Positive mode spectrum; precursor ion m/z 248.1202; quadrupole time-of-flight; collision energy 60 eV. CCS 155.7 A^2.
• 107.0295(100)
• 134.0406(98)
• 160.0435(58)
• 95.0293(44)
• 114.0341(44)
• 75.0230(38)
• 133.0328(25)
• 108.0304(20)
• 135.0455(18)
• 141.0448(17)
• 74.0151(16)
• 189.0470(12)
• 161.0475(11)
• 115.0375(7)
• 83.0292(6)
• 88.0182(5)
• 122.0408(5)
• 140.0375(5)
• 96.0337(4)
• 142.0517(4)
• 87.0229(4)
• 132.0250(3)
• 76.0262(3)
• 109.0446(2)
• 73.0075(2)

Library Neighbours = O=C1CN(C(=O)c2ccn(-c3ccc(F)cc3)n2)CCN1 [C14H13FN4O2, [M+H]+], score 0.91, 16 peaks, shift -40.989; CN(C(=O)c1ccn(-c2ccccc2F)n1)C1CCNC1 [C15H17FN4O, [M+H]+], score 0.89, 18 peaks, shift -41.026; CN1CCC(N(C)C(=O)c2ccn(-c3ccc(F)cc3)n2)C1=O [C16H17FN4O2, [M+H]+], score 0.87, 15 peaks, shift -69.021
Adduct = [M+H]+
Formula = C13H14FN3O
Fragments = 189.0470 C10H6FN2O+; 160.0435 C9H5FN2+; 141.0448 C9H5N2+; 95.0293 C6H4F+; 75.0230 C6H3+
Smiles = CC(C)NC(=O)c1ccn(-c2ccccc2F)n1
